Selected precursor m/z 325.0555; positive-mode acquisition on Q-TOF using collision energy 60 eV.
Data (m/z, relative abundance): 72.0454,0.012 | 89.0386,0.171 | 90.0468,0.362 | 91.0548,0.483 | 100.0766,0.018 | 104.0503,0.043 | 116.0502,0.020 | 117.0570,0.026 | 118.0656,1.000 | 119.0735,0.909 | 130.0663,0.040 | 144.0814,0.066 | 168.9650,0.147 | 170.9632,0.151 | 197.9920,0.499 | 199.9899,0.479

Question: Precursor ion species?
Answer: [M+H]+
Question: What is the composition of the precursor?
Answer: C14H18BrN2O2+
Question: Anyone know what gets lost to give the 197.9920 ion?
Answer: C6H9NO2
Question: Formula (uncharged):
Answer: C14H17BrN2O2
Question: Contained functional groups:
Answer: amide, lactam, benzene ring, aryl bromide
Question: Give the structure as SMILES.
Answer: CCNC(=O)C1CC(=O)N(c2ccc(Br)c(C)c2)C1
Question: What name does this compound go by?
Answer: 1-(4-bromo-3-methylphenyl)-N-ethyl-5-oxopyrrolidine-3-carboxamide
